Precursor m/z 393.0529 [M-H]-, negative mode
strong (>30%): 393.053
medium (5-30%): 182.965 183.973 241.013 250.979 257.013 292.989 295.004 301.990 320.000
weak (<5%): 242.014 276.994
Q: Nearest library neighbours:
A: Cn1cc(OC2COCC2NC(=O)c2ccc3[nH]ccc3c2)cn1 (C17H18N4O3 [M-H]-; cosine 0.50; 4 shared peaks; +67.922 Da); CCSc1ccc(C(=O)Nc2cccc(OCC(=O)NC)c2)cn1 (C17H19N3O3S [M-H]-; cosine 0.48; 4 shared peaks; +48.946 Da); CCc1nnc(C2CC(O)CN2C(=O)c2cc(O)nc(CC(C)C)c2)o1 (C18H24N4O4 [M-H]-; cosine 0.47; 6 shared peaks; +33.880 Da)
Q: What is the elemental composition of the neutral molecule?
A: C17H16Cl2N4O3
Q: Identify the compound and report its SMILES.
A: CCc1nnc(C2CC(O)CN2C(=O)c2[nH]c3ccc(Cl)cc3c2Cl)o1
Q: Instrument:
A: Bruker timsTOF Pro 2
Q: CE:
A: 20/40/60 eV combined
Q: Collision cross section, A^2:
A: 183.9
